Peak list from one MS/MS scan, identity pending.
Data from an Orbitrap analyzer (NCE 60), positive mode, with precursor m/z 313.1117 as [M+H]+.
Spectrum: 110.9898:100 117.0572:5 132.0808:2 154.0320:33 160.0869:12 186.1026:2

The [M+H]+ assignment implies a neutral mass of 313.1117 - 1.0073 = 312.1044 Da.
Filtering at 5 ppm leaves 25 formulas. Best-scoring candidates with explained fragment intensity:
C16H16N4OS -0.2 ppm, 100%
C8H18ClFN8S -1.1 ppm, 100%
C13H17FN4O2S -3.8 ppm, 100%
C15H20O5S +4.1 ppm, 65%
C11H11F3N8 -4.7 ppm, 13%
Rather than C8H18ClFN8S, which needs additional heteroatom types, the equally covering C16H16N4OS is selected (-0.2 ppm, RDBE 11).
Consistent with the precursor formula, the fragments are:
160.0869 C9H10N3+, loss of C7H7NOS
154.0320 C7H8NOS+, loss of C9H9N3
110.9898 C5H3OS+, loss of C11H14N4
Possible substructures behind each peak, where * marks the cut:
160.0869 *n1nc(-c2cccnc2)cc1C
154.0320 *CCNC(=O)c1ccsc1
110.9898 *C(=O)c1ccsc1
Record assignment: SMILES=C(Cn1nc(-c2cccnc2)cc1C)NC(=O)c1ccsc1; formula=C16H16N4OS
